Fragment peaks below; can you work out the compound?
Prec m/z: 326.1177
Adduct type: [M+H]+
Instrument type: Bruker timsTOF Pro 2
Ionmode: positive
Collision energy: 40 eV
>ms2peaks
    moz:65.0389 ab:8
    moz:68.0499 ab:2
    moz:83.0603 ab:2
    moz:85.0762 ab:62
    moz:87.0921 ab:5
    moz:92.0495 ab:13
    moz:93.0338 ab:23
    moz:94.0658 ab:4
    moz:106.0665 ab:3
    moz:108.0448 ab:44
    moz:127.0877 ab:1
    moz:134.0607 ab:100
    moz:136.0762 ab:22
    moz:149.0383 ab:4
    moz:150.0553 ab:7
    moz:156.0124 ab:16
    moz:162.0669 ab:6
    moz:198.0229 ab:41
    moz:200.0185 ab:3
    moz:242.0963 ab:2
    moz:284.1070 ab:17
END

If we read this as [M+H]+, the neutral should be 326.1177 - 1.0073 = 325.1104 Da.
56 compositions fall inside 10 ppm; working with C14H19N3O4S (+2.4 ppm; RDBE 7).
Taking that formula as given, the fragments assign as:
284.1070 C12H18N3O3S+, loss of ketene (C2H2O)
198.0229 C8H8NO3S+, loss of C6H12N2O
156.0124 C6H6NO2S+, loss of C8H14N2O2
136.0762 C8H10NO+, loss of C6H10N2O3S
134.0607 C8H8NO+, loss of C6H12N2O3S
108.0448 C6H6NO+, loss of C8H14N2O3S
93.0338 C6H5O+, loss of C8H15N3O3S
92.0495 C6H6N+, loss of C8H14N2O4S
85.0762 C4H9N2+, loss of C10H11NO4S
Which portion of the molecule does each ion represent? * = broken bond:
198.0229 *S(=O)(=O)c1ccc(NC(C)=O)cc1
156.0124 *Nc1ccc(S(*)(=O)=O)cc1
136.0762 *c1ccc(NC(C)=O)cc1
134.0607 *c1ccc(NC(C)=O)cc1
Solution: N-{4-[(4-acetylpiperazin-1-yl)sulfonyl]phenyl}acetamide (C14H19N3O4S), SMILES CC(=O)Nc1ccc(S(=O)(=O)N2CCN(C(C)=O)CC2)cc1.
